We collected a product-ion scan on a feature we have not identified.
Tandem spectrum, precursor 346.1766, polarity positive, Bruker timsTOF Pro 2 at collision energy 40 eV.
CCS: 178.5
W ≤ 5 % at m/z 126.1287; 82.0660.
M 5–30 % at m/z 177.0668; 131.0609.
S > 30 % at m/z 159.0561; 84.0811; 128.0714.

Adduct [M+H]+ -> M = 346.1766 - 1.0073 = 345.1693 Da
We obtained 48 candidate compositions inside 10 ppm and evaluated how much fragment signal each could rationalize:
C18H23N3O4 +1.4 ppm, 100%
C16H28NO5P -3.4 ppm, 100%
C17H28ClNO4 -3.9 ppm, 100%
C16H20FN7O -5.8 ppm, 100%
Coverage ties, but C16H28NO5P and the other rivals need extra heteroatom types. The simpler C18H23N3O4 is right (+1.4 ppm; RDBE 9).
Can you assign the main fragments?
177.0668 C9H9N2O2+, loss of C9H15NO2
159.0561 C9H7N2O+, loss of C9H17NO3
131.0609 C8H7N2+, loss of C10H17NO4
128.0714 C6H10NO2+, loss of C12H14N2O2
84.0811 C5H10N+, loss of C13H14N2O4; tetrahydropyridinium (piperidine type)
Formula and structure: C18H23N3O4; Cc1cccc2nc(C(=O)OC3CCN(C(=O)OC(C)C)CC3)cn12
